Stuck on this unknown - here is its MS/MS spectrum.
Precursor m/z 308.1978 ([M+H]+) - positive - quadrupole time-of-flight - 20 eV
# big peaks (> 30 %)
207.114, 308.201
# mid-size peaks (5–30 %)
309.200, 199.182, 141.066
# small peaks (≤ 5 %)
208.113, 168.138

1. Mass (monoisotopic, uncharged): 307.1896
2. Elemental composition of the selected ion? C16H26N3O3+
3. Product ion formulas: 207.114 C11H15N2O2+, 199.182 C11H23N2O+, 168.138 C10H18NO+, 141.066 C6H9N2O2+
4. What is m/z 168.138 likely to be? C10H18NO+
5. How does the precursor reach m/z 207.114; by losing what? C5H11NO
6. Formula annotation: C16H25N3O3
7. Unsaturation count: 6
8. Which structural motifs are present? amide, methoxy, tertiary amine, pyrrolidine
9. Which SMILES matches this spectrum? COC1CCN(C2CCCC2N(C)C(=O)Cc2ccon2)C1
